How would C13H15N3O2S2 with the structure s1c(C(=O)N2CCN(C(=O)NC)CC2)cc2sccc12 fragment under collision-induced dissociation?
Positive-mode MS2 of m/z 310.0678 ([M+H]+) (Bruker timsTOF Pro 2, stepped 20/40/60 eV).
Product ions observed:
Tall [over 30%]: 166.9626; 138.9675 | Medium [5 to 30%]: 253.0468; 94.9954 | Short [up to 5%]: 113.0721
